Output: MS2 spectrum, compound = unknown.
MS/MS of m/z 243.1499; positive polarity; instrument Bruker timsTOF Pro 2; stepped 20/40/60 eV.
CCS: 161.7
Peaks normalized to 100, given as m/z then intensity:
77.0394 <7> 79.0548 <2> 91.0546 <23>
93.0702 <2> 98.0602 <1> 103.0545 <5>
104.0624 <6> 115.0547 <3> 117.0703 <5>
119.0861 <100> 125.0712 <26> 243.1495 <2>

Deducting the [M+H]+ adduct from the precursor gives 243.1499 - 1.0073 = 242.1426 Da.
The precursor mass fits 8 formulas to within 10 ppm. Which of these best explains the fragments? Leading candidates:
C7H20ClFN6 +1.7 ppm, 56%
C12H19FN2O2 -1.8 ppm, 89%
C15H18N2O +2.9 ppm, 96%
C13H23O2P -3.9 ppm, 74%
C8H15FN8 +9.3 ppm, 81%
Preferred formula C15H18N2O -- +2.9 ppm, RDBE 8, strongest fragment support.
Proposed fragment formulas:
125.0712 C6H9N2O+, loss of C9H10
119.0861 C9H11+, loss of C6H8N2O
104.0624 C8H8+, loss of C7H11N2O
91.0546 C7H7+, loss of C8H12N2O; benzyl/tropylium
77.0394 C6H5+, loss of C9H14N2O; phenyl
Bond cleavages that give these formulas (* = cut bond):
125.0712 *n1cnc(C)c(C)c1=O
119.0861 *Cc1ccc(C)c(C)c1
104.0624 *c1ccc(C)c(C)c1
Best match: c1cc(C)c(C)cc1Cn1cnc(C)c(C)c1=O [C15H18N2O]
